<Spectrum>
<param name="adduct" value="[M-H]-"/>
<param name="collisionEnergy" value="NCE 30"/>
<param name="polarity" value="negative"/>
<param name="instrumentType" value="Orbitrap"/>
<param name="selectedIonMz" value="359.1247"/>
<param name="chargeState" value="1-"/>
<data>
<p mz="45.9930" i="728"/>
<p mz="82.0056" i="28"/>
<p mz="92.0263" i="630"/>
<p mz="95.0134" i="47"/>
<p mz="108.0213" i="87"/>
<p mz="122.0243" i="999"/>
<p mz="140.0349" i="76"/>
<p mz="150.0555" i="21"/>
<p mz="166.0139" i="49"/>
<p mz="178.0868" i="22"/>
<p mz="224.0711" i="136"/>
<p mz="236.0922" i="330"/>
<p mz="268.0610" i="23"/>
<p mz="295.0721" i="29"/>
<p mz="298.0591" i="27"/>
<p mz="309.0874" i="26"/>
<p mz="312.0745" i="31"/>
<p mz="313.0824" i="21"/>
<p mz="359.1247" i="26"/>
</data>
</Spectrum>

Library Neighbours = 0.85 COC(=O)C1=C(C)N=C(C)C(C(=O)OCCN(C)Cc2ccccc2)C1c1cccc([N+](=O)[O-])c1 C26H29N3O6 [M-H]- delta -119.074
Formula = C18H20N2O6
Fragments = 312.0745 C16H12N2O5-, 236.0922 C12H14NO4-, 224.0711 C14H10NO2-, 122.0243 C6H4NO2-, 108.0213 C6H4O2-, 95.0134 C5H3O2-, 92.0263 C6H4O-, 45.9930 NO2-
Class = Organoheterocyclic compounds > Pyridines and derivatives > Hydropyridines
Smiles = CCOC(=O)C1=C(C)NC(C)=C(C(=O)OC)C1c1cccc([N+](=O)[O-])c1
Name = nitrendipine
